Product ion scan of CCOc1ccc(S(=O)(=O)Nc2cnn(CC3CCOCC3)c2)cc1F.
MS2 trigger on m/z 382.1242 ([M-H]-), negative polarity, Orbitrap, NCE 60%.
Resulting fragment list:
30-100%: 236.1085 | 5-30%: 110.0168, 111.0246, 126.0117, 136.0199, 173.9785, 177.0462, 203.0176 | 0-5%: 138.0355, 151.0432, 190.0416
